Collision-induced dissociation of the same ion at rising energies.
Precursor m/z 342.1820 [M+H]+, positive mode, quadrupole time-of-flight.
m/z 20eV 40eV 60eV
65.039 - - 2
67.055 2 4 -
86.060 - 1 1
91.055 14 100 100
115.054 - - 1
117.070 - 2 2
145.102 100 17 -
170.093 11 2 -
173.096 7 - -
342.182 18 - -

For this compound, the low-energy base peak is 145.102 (C11H13+) and the high-energy base peak is 91.055 (C7H7+).
Assigned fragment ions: 170.093 C7H12N3O2+, 145.102 C11H13+, 91.055 C7H7+. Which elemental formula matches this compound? C19H23N3O3. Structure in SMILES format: Cc1nnc(C2CN(C(=O)C3(Cc4ccccc4)CCC3)CCO2)o1.
